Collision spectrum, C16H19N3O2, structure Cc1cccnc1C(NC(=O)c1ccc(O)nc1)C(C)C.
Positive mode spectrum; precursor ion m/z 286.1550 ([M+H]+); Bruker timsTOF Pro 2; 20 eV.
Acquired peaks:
strong (>30%): 148.1130 [C10H14N+] 286.1554 [C16H20N3O2+]
medium (5-30%): 122.0245 [C6H4NO2+] 165.1397 [C10H17N2+]
weak (<5%): 268.1440 [C16H18N3O+]
CCS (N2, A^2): 168.3
